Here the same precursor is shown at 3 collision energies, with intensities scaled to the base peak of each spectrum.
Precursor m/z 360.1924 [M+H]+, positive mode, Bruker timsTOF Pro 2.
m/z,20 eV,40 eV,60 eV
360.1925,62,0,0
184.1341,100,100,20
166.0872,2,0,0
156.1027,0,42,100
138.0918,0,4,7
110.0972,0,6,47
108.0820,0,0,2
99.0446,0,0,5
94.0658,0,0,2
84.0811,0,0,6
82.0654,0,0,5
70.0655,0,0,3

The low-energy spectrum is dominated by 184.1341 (C10H18NO2+), the high-energy spectrum by 156.1027 (C8H14NO2+).
FORMULA	C19H25N3O4
SMILES	CC(C(=O)N1CC(=O)Nc2ccccc21)N1CCCC(C(=O)OCC)C1
